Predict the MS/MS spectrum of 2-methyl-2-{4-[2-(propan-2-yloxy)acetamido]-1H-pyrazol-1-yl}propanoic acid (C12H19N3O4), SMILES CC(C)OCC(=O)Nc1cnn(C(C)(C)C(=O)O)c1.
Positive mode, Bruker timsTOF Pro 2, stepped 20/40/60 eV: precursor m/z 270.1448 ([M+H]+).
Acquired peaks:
+++ (> 30 %):
182.0935 [C8H12N3O2+] / 228.0985 [C9H14N3O4+] / 224.1400 [C11H18N3O2+] / 270.1454 [C12H20N3O4+] / 142.0620 [C5H8N3O2+]
++ (5–30 %):
96.0564 [C4H6N3+] / 184.1088 [C8H14N3O2+] / 84.0565 [C3H6N3+] / 124.0880 [C6H10N3+] / 136.0877 [C7H10N3+] / 81.0460
+ (≤ 5 %):
97.0769 [C5H9N2+] / 124.0516 [C5H6N3O+] / 94.0409 [C4H4N3+] / 135.0558 [C7H7N2O+] / 170.0930 [C7H12N3O2+]
CCS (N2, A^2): 168.5
